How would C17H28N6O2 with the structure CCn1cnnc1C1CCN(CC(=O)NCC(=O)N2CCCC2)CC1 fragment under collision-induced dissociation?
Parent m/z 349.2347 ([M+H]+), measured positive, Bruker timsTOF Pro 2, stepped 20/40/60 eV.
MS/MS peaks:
- 94.0651 0.055
- 96.0810 1.000
- 136.1125 0.053
- 193.1454 0.477
- 250.1659 0.085
- 278.1614 0.196
- 349.2347 0.575
